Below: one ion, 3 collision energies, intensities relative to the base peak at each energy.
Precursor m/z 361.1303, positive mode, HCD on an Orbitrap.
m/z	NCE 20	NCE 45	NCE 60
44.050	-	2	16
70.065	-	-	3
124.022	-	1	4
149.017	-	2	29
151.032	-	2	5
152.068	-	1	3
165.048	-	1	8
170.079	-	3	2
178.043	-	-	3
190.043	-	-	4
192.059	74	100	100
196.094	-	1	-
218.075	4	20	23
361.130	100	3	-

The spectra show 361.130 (C15H20F3N4OS+) as the strongest signal at low energy, with 192.059 (C9H10N3S+) taking its place at high energy.
ADDUCT	[M+H]+
FORMULA	C15H19F3N4OS
SMILES	Cc1cc2c(N3CCN(CC(C)(O)C(F)(F)F)CC3)ncnc2s1
